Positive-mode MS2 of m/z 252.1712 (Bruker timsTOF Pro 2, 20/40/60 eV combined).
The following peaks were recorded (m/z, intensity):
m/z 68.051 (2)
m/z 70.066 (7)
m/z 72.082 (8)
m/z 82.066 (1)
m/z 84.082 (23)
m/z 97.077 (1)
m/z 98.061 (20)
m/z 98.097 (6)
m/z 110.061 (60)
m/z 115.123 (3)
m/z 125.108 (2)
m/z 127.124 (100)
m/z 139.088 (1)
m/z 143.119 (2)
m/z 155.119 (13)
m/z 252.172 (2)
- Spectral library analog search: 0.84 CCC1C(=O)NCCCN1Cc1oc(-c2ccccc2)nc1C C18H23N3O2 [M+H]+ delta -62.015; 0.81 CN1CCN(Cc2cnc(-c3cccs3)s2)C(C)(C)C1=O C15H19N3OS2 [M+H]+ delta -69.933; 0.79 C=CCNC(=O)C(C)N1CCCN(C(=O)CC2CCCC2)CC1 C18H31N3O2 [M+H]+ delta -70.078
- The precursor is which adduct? [M+H]+
- Candidate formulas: C13H21N3O2 (+2.2 ppm), C10H22FN3O3 (-2.4 ppm), C11H26NO3P (-4.4 ppm), C12H26ClNO2 (-5.1 ppm), C8H22ClN7 (+5.6 ppm)
- Give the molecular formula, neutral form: C13H21N3O2
- Groups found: lactam, tertiary amine
- Any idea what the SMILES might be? CCC1C(=O)NCCCN1Cc1oc(C)nc1C
